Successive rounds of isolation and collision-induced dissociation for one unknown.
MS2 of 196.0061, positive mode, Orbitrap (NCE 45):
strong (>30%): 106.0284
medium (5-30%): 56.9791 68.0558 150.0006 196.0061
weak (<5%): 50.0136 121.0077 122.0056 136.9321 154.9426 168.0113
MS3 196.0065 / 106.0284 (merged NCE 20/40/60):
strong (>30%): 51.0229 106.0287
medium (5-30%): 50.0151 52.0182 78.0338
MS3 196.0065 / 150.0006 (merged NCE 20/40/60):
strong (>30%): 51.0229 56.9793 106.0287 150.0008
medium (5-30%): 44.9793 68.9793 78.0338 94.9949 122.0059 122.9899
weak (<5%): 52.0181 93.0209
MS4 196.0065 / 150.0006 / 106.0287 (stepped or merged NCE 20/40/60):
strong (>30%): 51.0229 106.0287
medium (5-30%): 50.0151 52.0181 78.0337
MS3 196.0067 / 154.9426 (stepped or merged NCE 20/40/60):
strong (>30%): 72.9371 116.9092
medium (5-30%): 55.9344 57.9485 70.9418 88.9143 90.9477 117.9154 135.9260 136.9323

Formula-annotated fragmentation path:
C8H6NO3S+, minus CH2O2 gives C7H4NOS+, minus CS gives C6H4NO+
Which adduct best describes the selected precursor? [M+H]+
Anyone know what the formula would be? C8H5NO3S
Best-matching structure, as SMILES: O=C(O)c1csc(-c2ccco2)n1
